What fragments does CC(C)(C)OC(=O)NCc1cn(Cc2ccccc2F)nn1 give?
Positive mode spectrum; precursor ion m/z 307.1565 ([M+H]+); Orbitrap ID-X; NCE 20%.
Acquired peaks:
251.094 100
208.088 3
207.104 58
190.078 12
162.072 59
109.045 12
